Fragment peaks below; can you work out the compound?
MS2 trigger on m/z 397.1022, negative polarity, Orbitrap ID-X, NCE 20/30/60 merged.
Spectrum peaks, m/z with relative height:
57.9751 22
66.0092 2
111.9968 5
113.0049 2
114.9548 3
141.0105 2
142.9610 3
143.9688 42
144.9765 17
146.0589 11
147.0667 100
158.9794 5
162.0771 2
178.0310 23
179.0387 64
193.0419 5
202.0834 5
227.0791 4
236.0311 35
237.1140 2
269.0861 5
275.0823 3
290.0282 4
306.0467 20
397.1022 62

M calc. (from [M-H]-): 397.1022 + 1.0073 = 398.1095 Da
Got 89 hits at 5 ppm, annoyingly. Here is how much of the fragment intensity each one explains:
C17H18N8S2 -0.3 ppm, 100%
C16H20ClFN6OS +0.7 ppm, 99%
C15H20FN6O2PS +1.2 ppm, 96%
C12H21F2N6O3PS -1.7 ppm, 98%
Tie-break: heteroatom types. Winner C17H18N8S2 (-0.3 ppm, RDBE 13); runner-up C16H20ClFN6OS needs more element kinds.
Fragment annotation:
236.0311 C10H10N3S2-, loss of C7H7N5
179.0387 C7H7N4S-, loss of C10H10N4S
178.0310 C7H6N4S-, loss of C10H11N4S
147.0667 C7H7N4-, loss of C10H10N4S2
143.9688 C3H2N3S2-, loss of C14H15N5
Bond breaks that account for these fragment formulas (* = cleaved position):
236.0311 *SCc1nnc(SCc2ccccc2)n1*
179.0387 *Sc1nc2nc(C)cc(C)n2n1
178.0310 *Sc1nc2nc(C)cc(C)n2n1
147.0667 *c1nc2nc(C)cc(C)n2n1
With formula C17H18N8S2, the structure that explains the spectrum is n1nc(SCc2ccccc2)n(N)c1CSc1nc2nc(C)cc(C)n2n1.
